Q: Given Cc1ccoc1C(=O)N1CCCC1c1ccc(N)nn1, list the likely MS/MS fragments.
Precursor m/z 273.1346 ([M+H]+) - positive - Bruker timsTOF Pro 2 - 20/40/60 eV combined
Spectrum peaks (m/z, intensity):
77.039 / 0.04
94.065 / 0.03 (C6H8N+)
104.050 / 0.04 (C7H6N+)
106.053 / 0.03 (C6H6N2+)
109.029 / 0.13 (C6H5O2+)
121.076 / 0.04 (C7H9N2+)
131.061 / 0.10 (C8H7N2+)
133.064 / 0.42
146.072 / 0.09 (C8H8N3+)
148.088 / 1.00 (C8H10N3+)
191.094 / 0.11 (C9H11N4O+)
273.135 / 0.34 (C14H17N4O2+)
CCS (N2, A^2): 161.2
